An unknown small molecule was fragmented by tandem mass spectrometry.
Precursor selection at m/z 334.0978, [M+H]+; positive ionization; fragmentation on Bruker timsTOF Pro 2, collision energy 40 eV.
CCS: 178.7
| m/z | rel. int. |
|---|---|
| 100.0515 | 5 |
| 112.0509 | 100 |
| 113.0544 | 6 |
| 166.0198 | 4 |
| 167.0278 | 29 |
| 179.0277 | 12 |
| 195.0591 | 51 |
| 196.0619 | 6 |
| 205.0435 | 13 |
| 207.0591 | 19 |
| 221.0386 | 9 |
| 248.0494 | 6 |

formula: C14H15N5O3S
smiles: CCOc1ccc2nc(NC(=O)Cn3ncn(C)c3=O)sc2c1
